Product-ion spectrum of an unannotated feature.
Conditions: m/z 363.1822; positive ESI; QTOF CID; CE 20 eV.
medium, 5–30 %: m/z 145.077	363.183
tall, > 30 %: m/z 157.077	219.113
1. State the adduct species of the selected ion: [M+H]+
2. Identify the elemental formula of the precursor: C21H23N4O2+
3. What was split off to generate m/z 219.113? C9H8N2
4. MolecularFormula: C21H22N4O2
5. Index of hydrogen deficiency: 13
6. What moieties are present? urea, benzene ring, pyrazole
7. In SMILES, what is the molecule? C(=O)(NCC1Cc2ccccc2O1)N(C)Cc1cnn(-c2ccccc2)c1
